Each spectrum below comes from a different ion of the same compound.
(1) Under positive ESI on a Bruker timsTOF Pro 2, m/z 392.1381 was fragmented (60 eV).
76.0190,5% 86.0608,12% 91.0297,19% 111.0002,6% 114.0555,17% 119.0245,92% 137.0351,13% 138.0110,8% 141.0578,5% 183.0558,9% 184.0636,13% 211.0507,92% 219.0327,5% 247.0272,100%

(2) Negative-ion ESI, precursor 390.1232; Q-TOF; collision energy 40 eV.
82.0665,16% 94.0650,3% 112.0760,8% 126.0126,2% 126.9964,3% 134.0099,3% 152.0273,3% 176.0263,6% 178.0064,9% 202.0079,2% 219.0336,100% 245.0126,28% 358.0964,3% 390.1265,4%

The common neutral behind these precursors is 391.1308 from 392.1381 as [M+H]+, 391.1305 from 390.1232 as [M-H]-.
1. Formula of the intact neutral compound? C19H22ClN3O4
2. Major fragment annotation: from the [M+H]+ precursor, 247.0272 C12H8ClN2O2+; 211.0507 C12H7N2O2+; 119.0245 C6H3N2O+; 114.0555 C5H8NO2+; 91.0297 C5H3N2+
3. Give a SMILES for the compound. COCCC1COCCN1C(=O)Nc1ccnc(Oc2ccccc2Cl)c1
4. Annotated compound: N-[2-(2-chlorophenoxy)pyridin-4-yl]-3-(2-methoxyethyl)morpholine-4-carboxamide
